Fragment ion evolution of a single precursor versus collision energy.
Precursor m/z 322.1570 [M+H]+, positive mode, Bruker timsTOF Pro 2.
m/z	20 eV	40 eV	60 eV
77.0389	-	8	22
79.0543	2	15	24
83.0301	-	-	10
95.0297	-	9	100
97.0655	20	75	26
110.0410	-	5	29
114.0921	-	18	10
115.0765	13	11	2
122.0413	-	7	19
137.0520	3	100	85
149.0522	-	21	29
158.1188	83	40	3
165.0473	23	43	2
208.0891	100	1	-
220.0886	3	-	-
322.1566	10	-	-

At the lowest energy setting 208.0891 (C10H11FN3O+) is the base peak; at the highest, 95.0297 (C6H4F+) is.
Major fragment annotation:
208.0891 C10H11FN3O+, 165.0473 C8H6FN2O+, 158.1188 C8H16NO2+, 149.0522 C8H6FN2+, 137.0520 C7H6FN2+, 115.0765 C6H11O2+, 114.0921 C6H12NO+, 97.0655 C6H9O+
Formula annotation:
C16H20FN3O3
Best-matching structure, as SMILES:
n1oc(CN(C)C2(CO)CCOCC2)nc1-c1ccc(F)cc1
